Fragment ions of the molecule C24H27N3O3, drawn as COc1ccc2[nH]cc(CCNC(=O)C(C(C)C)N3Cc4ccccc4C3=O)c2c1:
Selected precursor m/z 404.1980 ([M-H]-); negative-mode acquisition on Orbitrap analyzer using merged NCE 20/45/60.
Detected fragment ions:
41.9979 / 50 CNO-, 100.0757 / 3 C5H10NO-, 131.0365 / 8 C8H5NO-, 132.0444 / 7 C8H6NO-, 144.0443 / 26 C9H6NO-, 145.0521 / 9 C9H7NO-, 157.0520 / 16 C10H7NO-, 186.0908 / 9 C12H12NO-, 188.1068 / 9 C12H14NO-, 213.1017 / 7 C13H13N2O-, 231.1122 / 20 C13H15N2O2-, 258.1358 / 5 C15H18N2O2-, 389.1727 / 7 C23H23N3O3-, 404.1963 / 100 C24H26N3O3-
